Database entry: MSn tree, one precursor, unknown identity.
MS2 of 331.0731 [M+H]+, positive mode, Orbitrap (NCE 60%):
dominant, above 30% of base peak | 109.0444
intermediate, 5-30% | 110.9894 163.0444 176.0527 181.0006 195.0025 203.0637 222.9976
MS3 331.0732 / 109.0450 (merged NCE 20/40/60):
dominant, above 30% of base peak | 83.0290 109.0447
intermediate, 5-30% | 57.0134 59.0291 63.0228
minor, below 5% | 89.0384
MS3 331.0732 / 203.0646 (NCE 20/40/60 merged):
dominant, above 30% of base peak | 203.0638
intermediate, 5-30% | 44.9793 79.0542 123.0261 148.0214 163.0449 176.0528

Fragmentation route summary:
C17H16FN2S2+, minus C10H10N2S2 gives C7H6F+
Formula: C17H15FN2S2
Name: 4-[(4-fluorobenzyl)sulfanyl]-2-methyl-6,7-dihydro-5H-cyclopenta[4,5]thieno[2,3-d]pyrimidine
Smiles: Cc1nc(SCc2ccc(F)cc2)c2c3c(sc2n1)CCC3
